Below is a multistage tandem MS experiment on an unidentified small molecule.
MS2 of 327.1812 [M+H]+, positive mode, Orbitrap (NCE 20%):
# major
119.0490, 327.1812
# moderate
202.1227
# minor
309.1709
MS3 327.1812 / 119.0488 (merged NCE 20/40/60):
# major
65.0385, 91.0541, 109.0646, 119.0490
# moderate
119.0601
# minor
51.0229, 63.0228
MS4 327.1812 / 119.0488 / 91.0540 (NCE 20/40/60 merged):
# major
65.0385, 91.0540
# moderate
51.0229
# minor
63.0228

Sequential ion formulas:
C18H23N4O2+, minus C10H16N4O gives C8H7O+, minus CO gives C7H7+
1. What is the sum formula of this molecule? C18H22N4O2
2. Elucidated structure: COc1cc(NC2CCN(C(=O)c3cccc(C)c3)CC2)ncn1
